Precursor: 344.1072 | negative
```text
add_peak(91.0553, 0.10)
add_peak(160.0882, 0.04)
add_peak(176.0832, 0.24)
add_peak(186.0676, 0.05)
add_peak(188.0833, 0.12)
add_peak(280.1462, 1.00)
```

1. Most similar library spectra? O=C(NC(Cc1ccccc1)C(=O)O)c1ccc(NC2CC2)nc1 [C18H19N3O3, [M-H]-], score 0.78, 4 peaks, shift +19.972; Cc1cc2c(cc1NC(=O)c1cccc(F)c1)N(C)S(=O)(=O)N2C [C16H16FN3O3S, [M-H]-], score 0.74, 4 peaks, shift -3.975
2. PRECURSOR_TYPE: [M-H]-
3. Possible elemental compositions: C17H19N3O3S (-0.7 ppm), C20H15F4N (+1.2 ppm), C11H20N7O2PS (+2.3 ppm), C12H14F3N7O2 (-4.7 ppm); 36 CHNOPSFCl formulas within 5 ppm
4. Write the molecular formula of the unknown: C17H19N3O3S
5. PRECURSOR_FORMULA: C17H18N3O3S-
6. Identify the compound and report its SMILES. Cc1cc2c(cc1NC(=O)Cc1ccccc1)N(C)S(=O)(=O)N2C
7. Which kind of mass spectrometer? Orbitrap ID-X
8. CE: 20% (normalized)
